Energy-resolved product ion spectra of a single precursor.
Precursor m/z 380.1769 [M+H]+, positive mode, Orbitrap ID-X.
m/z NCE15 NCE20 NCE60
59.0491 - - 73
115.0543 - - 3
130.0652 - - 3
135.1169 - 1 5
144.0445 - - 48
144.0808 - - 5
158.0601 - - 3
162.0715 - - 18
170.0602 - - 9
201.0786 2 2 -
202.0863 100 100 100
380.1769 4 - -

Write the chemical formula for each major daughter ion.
202.0863 C12H12NO2+; 162.0715 C10H9FN+; 144.0445 C9H6NO+; 59.0491 C3H7O+
State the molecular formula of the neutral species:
C22H22FN3O2
Structure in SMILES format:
COCCn1cc(C(=O)NCCc2c[nH]c3ccc(F)cc23)c2ccccc21
